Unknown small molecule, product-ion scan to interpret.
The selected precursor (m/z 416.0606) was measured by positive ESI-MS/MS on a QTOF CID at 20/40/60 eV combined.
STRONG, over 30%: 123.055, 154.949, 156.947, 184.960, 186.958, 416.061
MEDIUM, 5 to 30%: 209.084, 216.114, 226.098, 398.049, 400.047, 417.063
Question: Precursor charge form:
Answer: [M+H]+
Question: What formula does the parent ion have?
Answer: C19H19BrN3O3+
Question: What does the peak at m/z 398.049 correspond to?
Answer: C19H17BrN3O2+
Question: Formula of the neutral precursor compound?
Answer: C19H18BrN3O3
Question: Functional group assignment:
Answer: amide, benzene ring, pyrazole, aryl bromide
Question: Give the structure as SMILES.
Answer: Cc1c(NC(=O)COc2ccc(Br)cc2)c(=O)n(-c2ccccc2)n1C
